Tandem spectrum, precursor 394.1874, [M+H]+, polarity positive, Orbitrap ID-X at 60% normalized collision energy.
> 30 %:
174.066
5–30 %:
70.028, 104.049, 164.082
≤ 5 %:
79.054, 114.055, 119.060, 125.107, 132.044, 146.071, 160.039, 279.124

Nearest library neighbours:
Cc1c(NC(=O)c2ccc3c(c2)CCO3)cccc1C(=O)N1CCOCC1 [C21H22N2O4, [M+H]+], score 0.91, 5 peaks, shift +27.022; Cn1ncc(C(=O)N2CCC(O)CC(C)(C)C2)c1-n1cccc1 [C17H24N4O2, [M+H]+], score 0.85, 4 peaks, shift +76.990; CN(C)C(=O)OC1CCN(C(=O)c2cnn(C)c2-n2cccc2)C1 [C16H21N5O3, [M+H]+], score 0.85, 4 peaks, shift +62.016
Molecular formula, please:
C21H23N5O3
double_bond_equivalents:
13
Proposed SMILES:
Cc1c(NC(=O)c2cnc3c(c2)c(C)nn3C)cccc1C(=O)N1CCOCC1
